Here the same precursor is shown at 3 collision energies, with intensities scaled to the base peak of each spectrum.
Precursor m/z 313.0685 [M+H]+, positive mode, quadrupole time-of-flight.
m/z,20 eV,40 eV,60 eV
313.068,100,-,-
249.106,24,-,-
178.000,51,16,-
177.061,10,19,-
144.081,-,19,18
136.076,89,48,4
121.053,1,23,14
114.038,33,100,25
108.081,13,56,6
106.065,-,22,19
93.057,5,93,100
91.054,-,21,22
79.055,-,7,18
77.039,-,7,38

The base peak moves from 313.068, C13H17N2O3S2+, at the lowest energy to 93.057, C6H7N+, at the highest.
1. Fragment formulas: 178.000 C5H8NO2S2+; 136.076 C8H10NO+; 121.053 C7H7NO+; 114.038 C5H8NS+; 108.081 C7H10N+; 106.065 C7H8N+; 93.057 C6H7N+; 91.054 C7H7+
2. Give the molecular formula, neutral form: C13H16N2O3S2
3. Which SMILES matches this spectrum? COc1cc(C)ccc1NS(=O)(=O)c1sc(C)nc1C
